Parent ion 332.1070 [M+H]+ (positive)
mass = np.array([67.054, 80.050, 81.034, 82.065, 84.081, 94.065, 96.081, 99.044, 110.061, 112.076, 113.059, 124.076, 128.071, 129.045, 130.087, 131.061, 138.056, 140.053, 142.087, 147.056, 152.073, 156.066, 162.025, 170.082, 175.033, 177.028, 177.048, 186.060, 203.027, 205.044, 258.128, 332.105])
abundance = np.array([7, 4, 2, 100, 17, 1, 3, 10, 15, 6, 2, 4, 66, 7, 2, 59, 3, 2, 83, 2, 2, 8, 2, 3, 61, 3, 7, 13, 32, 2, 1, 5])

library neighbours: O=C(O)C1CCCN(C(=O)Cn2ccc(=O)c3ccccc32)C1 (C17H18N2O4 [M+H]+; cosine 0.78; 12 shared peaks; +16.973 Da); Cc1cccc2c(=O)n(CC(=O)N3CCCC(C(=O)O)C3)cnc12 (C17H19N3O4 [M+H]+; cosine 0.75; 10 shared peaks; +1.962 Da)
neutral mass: 331.0991
formula: C16H17N3O3S
precursor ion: C16H18N3O3S+
fragments: 175.033 C9H7N2S+, 142.087 C7H12NO2+, 131.061 C8H7N2+, 128.071 C6H10NO2+, 82.065 C5H8N+
groups: carboxylic acid; amide; thioether; benzene ring; piperidine; pyrimidine
smiles: O=C(O)C1CCN(C(=O)CSc2ncnc3ccccc23)CC1
instrument: Bruker timsTOF Pro 2
collision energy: 40 eV
ccs: 173.2
